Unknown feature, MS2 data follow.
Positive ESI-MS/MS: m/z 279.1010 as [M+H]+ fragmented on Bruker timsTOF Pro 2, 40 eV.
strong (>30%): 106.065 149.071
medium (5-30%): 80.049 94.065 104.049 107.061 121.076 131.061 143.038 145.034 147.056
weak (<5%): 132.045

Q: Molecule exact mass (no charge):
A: 278.0934
Q: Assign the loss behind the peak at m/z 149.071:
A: C5H7ClN2
Q: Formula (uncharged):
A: C13H15ClN4O
Q: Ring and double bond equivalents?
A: 8
Q: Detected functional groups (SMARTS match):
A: amide; pyridine; pyrazole; aryl chloride
Q: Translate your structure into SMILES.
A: Cc1nn(CC(=O)NCc2ccncc2)c(C)c1Cl
Q: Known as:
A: 2-(4-chloro-3,5-dimethyl-1H-pyrazol-1-yl)-N-[(pyridin-4-yl)methyl]acetamide
